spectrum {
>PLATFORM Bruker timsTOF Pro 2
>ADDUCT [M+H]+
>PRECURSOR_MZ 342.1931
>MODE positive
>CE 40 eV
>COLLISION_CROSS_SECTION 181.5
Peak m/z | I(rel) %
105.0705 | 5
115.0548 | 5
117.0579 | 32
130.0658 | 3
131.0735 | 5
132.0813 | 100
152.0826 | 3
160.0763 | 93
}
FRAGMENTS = 160.0763 C10H10NO+; 132.0813 C9H10N+; 117.0579 C8H7N+
FORMULA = C18H23N5O2
SMILES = Cc1nc(C2CC2)ccc1C(=O)N(C)CC1OCCC1c1ncn[nH]1
